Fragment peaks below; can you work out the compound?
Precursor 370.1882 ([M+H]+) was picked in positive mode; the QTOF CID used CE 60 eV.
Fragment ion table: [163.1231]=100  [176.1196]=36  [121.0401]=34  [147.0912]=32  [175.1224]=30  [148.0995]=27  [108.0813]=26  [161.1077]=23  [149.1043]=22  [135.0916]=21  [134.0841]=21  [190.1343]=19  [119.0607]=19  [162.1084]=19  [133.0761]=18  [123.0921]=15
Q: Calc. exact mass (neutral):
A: 369.1801
Q: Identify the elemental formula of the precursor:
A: C19H24N5O3+
Q: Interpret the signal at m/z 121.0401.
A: C6H5N2O+
Q: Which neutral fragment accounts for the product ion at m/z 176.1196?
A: C9H10N2O3
Q: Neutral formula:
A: C19H23N5O3
Q: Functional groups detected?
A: tertiary amine; furan; imidazole
Q: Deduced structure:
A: CCn1cnc2c1CCN(Cc1nc(-c3ccoc3)no1)C21CCOCC1
